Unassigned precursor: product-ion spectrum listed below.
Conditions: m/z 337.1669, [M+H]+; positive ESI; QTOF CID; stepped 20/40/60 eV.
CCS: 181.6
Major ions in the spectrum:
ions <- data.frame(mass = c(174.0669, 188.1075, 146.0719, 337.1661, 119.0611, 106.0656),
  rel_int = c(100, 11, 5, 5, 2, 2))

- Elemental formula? C19H20N4O2
- What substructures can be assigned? amide, benzene ring, morpholine, pyrazole, pyrimidine
- SMILES: Cc1cc(C)n2ncc(C(=O)N3CCOC(c4ccccc4)C3)c2n1
- Substance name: 4-{5,7-dimethylpyrazolo[1,5-a]pyrimidine-3-carbonyl}-2-phenylmorpholine
